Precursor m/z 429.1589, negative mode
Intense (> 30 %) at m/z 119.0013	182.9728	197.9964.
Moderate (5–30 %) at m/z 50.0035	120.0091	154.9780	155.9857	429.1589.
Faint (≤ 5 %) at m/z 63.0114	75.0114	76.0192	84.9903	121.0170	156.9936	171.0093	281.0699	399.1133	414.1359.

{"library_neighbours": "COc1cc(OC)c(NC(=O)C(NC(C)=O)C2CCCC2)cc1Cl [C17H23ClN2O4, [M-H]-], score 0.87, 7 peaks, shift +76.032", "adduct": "[M-H]-", "candidate_formulas": "C14H29ClFN6O4P (+0.3 ppm), C23H27ClN2O4 (+0.6 ppm), C25H18N8 (+1.7 ppm); 88 CHNOPSFCl formulas within 5 ppm", "formula": "C23H27ClN2O4", "fragments": "281.0699 C13H14ClN2O3-, 197.9964 C8H5ClNO3-, 50.0035 C3N-", "groups": "amide; methoxy; benzene ring; piperidine; aryl chloride", "smiles": "COc1cc(OC)c(NC(=O)C2CCCN(C(=O)c3cc(C)cc(C)c3)C2)cc1Cl", "instrument": "Orbitrap ID-X, MSn scans merged into one pseudo-MS2", "collision_energy": "NCE 20/40/45/60 merged"}
